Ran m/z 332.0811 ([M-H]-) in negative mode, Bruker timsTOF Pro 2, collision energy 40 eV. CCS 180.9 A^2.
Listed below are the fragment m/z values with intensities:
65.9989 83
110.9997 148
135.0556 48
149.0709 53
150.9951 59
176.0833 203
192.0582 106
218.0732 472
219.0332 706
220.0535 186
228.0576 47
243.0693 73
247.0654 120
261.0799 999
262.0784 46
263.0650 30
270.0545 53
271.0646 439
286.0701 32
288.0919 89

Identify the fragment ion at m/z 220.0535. C12H11ClNO-. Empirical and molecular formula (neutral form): C16H16ClN3O3. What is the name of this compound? 3-[2-(4-chlorophenyl)piperidine-1-carbonyl]-1H-pyrazole-5-carboxylic acid. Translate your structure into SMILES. O=C(O)c1cc(C(=O)N2CCCCC2c2ccc(Cl)cc2)n[nH]1.
